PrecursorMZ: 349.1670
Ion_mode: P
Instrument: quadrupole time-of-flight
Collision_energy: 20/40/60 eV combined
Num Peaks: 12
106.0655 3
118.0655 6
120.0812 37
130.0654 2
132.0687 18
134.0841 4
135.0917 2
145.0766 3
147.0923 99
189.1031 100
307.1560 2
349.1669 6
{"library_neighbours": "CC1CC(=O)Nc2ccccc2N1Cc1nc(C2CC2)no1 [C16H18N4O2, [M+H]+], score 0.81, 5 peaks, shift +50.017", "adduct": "[M+H]+", "formula": "C20H20N4O2", "fragments": "189.1031 C11H13N2O+; 147.0923 C9H11N2+; 132.0687 C8H8N2+; 120.0812 C8H10N+; 118.0655 C8H8N+", "groups": "amide; aniline nitrogen; benzene ring", "smiles": "CC(=O)N1CCc2cccc(NCc3nc(-c4cccc(C)c4)no3)c21"}
